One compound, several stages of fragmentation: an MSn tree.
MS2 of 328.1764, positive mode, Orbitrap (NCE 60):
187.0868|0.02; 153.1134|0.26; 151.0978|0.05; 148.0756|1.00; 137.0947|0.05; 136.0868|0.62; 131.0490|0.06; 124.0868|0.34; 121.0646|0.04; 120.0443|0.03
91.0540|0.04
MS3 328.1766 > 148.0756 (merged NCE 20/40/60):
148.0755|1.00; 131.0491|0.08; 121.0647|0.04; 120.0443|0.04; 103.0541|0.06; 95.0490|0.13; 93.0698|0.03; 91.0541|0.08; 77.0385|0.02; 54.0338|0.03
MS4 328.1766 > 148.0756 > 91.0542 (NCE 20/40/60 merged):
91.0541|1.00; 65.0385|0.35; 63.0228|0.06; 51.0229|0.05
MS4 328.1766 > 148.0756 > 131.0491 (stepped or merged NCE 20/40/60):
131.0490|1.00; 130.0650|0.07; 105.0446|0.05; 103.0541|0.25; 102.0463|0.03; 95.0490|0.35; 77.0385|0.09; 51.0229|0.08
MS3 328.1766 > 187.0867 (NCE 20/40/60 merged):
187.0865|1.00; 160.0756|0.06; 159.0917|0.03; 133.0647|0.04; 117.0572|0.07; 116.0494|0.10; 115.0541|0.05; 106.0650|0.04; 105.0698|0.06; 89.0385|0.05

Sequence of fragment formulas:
C17H22N5O2+ -(C8H12N4O)-> C9H10NO+ -(C2H3NO)-> C7H7+
C17H22N5O2+ -(C8H12N4O)-> C9H10NO+ -(H3N)-> C9H7O+
C17H22N5O2+ -(C6H11N3O)-> C11H11N2O+
- Which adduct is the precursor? [M+H]+
- Identify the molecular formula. C17H21N5O2
- Structure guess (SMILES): O=C(NCc1nnc2n1CCCC2)C1NCCOc2ccccc21
- Compound: N-({5H,6H,7H,8H-[1,2,4]triazolo[4,3-a]pyridin-3-yl}methyl)-2,3,4,5-tetrahydro-1,4-benzoxazepine-5-carboxamide
